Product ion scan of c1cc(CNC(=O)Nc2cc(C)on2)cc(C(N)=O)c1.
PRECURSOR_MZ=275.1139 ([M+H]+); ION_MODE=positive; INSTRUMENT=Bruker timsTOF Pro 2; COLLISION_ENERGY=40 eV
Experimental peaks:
strong (>30%): 89.0382 [C7H5+] 134.0605 [C8H8NO+] 160.0404 [C9H6NO2+]
medium (5-30%): 77.0385 [C6H5+] 79.0542 [C6H7+] 99.0555 [C4H7N2O+] 106.0654 [C7H8N+] 132.0447 [C8H6NO+] 135.0454 185.0693
weak (<5%): 63.0218 78.0326 80.0624 92.0484 [C6H6N+] 104.0495 [C7H6N+] 105.0547 107.0505 [C7H7O+] 117.0596 [C8H7N+] 118.0624 185.0805
